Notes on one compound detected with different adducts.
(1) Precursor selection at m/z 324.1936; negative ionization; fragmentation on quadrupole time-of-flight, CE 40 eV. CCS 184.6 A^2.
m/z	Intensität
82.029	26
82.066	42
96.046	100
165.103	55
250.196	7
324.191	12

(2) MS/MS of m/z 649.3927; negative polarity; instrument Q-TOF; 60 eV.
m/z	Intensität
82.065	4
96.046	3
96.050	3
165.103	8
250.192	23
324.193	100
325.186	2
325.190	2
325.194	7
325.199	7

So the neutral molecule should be 325.2009 from 324.1936 as [M-H]-; 325.2000 from 649.3927 as [2M-H]-.
1. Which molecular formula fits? C16H27N3O4
2. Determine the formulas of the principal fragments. from the [M-H]- precursor, 165.103 C9H13N2O-, 96.046 C5H6NO-, 82.066 C5H8N-, 82.029 C4H4NO-
3. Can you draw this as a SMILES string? O=C(CN1CCN(C2(C(=O)O)CCOC2)CC1)N1CCCCC1
